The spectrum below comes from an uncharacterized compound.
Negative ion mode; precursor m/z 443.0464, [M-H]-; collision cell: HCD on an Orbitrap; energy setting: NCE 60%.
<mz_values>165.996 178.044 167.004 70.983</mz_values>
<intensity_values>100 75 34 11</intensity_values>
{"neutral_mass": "444.0538", "precursor_ion": "C17H14F3N4O3S2-", "fragments": "178.044 C8H8N3S-; 165.996 C7H4NO2S-", "formula": "C17H15F3N4O3S2", "rdbe": "11", "groups": "amide, sulfone, benzene ring, thiophene, trifluoromethyl", "smiles": "Cc1nnc2sc(C(=O)NCc3ccc(S(=O)(=O)C(F)(F)F)cc3)c(N)c2c1C"}
